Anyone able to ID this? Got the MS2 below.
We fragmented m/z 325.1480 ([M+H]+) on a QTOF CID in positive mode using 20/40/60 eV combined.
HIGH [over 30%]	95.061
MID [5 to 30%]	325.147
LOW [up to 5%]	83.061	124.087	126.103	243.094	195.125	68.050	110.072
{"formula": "C15H18F2N4O2", "groups": "urea, benzene ring, pyrazole, aryl fluoride", "smiles": "CN(Cc1cnn(C)c1)C(=O)NCCOc1ccc(F)c(F)c1", "name": "1-[2-(3,4-difluorophenoxy)ethyl]-3-methyl-3-[(1-methyl-1H-pyrazol-4-yl)methyl]urea"}
